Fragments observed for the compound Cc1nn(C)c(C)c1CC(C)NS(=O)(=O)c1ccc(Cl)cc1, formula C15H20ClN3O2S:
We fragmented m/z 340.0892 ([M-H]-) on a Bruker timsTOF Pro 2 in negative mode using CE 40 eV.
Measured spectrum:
111.001=27[C6H4Cl-] 125.015=2 126.011=4 126.995=2 174.963=100[C6H4ClO2S-] 181.019=4 189.974=17[C6H5ClNO2S-] 215.989=13[C8H7ClNO2S-] 340.089=7[C15H19ClN3O2S-]
CCS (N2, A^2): 174.3
